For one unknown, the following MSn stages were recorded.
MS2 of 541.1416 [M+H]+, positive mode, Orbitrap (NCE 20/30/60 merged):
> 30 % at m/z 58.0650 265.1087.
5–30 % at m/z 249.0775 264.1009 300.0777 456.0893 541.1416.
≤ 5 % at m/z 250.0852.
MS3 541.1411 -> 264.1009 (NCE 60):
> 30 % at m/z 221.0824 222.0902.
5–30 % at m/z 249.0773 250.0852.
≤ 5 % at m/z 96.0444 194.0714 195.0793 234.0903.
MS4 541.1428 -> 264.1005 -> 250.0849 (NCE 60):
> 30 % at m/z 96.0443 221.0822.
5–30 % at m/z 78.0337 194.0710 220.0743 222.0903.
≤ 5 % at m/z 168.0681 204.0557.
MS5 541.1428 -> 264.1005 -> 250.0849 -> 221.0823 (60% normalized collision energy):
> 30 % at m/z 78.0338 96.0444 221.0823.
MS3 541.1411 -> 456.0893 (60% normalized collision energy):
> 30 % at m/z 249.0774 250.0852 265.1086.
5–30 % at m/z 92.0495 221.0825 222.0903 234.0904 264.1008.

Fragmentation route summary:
C25H26ClN6O4S+ -(C4H7NO)-> C21H19ClN5O3S+
Q: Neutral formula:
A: C25H25ClN6O4S
Q: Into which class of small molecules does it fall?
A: Carboxylic acids and derivatives / Amino acids, peptides, and analogues
Q: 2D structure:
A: c1ccc(NC(=O)C(C)(C)N)cc1S(=O)(=O)Nc1nc2ccccc2nc1Nc1cc(OC)ccc1Cl
Q: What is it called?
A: Pilaralisib
